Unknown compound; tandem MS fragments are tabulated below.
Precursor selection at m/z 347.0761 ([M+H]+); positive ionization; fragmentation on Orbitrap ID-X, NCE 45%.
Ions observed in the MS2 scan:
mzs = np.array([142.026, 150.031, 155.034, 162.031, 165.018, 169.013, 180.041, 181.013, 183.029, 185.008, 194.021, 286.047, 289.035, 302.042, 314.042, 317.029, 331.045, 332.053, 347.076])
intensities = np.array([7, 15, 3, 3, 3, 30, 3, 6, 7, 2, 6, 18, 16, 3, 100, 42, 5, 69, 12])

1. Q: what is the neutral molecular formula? C17H14O8
2. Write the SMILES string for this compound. COc1c(O)ccc(O)c1-c1cc(=O)c2c(O)cc(O)c(OC)c2o1
3. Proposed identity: Ganhuangenin
